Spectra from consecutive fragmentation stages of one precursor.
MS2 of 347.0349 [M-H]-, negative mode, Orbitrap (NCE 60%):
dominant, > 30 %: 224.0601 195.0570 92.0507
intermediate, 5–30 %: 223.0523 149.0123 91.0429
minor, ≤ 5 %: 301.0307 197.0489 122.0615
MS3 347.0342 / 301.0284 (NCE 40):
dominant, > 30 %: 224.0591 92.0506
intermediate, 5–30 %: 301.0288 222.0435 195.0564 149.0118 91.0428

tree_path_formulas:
C15H11N2O6S-, minus CH2O2 gives C14H9N2O4S-
Determine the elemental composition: C15H12N2O6S
Which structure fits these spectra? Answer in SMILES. Cn1c(=O)oc2cc(S(=O)(=O)Nc3ccccc3C(=O)O)ccc21
